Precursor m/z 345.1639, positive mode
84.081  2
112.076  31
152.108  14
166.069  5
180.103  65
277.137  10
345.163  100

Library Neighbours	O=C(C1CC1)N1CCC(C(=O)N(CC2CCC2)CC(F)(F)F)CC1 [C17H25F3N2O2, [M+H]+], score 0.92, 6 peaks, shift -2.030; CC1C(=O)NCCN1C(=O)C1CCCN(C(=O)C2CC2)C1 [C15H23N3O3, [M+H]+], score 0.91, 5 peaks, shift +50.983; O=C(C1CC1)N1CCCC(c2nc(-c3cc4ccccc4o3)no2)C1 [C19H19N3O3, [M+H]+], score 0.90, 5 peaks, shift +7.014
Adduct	[M+H]+
Formula	C19H24N2O2S
Diagnostic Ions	84.081 = tetrahydropyridinium (piperidine type)
Smiles	O=C(C1CC1)N1CCC(C(=O)N2CCCSc3ccccc32)CC1
Instrument	Bruker timsTOF Pro 2
Collision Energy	20 eV
Ccs	178.6
